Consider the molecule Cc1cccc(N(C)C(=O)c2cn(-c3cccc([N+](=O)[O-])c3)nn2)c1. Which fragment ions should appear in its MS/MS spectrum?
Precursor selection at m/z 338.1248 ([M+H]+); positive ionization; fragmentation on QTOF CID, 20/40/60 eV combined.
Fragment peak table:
- Major (above 30% of base peak): 147.0686 162.0922
- Moderate (5-30%): 91.0549 134.0971 144.0815 146.0604 149.0355 219.0925 220.1004 248.0950 263.1188 293.1170 310.1199
- Minor (below 5%): 93.0707 117.0580 118.0657 119.0499 132.0455 172.0766 235.1239
